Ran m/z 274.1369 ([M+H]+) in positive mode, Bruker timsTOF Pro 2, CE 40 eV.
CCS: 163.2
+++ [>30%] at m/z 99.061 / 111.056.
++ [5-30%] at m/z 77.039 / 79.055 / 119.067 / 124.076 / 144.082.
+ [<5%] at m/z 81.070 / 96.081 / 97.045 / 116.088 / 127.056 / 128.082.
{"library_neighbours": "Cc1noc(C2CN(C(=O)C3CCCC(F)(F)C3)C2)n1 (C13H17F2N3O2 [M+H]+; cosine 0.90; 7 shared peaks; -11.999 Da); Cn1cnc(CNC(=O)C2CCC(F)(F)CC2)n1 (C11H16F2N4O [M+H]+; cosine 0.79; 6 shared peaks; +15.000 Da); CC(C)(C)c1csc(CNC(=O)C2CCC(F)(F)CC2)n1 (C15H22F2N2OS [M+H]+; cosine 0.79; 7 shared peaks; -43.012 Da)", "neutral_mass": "273.1289", "candidate_formulas": "C15H19N3S (-1.3 ppm), C12H17F2N3O2 (+2.7 ppm), C11H22ClF2NO2 (-4.0 ppm); 14 CHNOPSFCl formulas within 10 ppm", "formula": "C12H17F2N3O2", "name": "4,4-difluoro-N-[2-(3-methyl-1,2,4-oxadiazol-5-yl)ethyl]cyclohexane-1-carboxamide", "smiles": "Cc1noc(CCNC(=O)C2CCC(F)(F)CC2)n1"}
